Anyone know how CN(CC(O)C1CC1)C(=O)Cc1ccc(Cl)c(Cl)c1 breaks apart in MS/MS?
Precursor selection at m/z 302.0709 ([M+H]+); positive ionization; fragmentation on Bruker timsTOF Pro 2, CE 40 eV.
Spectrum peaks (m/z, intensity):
above 30% of base peak	98.0966 [C6H12N+] 158.9768 [C7H5Cl2+]
5-30%	67.0547 [C5H7+] 68.0496 [C4H6N+] 83.0731 [C5H9N+]
below 5%	82.0652 [C5H8N+] 122.9992 [C7H4Cl+]
CCS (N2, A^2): 170.1
